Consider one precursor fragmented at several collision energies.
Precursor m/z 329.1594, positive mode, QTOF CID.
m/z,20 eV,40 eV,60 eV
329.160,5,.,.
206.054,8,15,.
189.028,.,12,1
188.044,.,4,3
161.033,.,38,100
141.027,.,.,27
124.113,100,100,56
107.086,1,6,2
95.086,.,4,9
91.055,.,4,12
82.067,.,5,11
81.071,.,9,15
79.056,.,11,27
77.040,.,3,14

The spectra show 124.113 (C8H14N+) as the strongest signal at low energy, with 161.033 (C6H4F3N2+) taking its place at high energy.
- Which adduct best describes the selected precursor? [M+H]+
- List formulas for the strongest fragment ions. 206.054 C7H7F3N3O+, 189.028 C7H4F3N2O+, 161.033 C6H4F3N2+, 124.113 C8H14N+, 82.067 C5H8N+, 81.071 C6H9+
- MolecularFormula: C15H19F3N4O
- SMILES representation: Cc1cc(C(F)(F)F)nc(C(=O)NC2CCC3(CC2)CC3N)n1
